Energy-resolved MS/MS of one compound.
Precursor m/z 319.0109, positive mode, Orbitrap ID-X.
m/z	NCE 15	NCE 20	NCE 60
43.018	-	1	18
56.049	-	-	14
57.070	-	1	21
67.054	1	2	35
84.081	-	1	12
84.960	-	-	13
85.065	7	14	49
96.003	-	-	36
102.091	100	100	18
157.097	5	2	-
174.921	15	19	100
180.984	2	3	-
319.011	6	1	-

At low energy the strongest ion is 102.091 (C5H12NO+), but at high energy 174.921 (C5H4BrS+) outgrows it.
Which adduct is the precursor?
[M+H]+
Give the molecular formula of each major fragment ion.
174.921 C5H4BrS+; 102.091 C5H12NO+; 96.003 C5H4S+; 85.065 C5H9O+; 84.081 C5H10N+; 67.054 C5H7+; 57.070 C4H9+; 56.049 C3H6N+
From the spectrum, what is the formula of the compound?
C11H15BrN2O2S
Tentative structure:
O=C(NCc1ccc(Br)s1)NCC1CCCO1
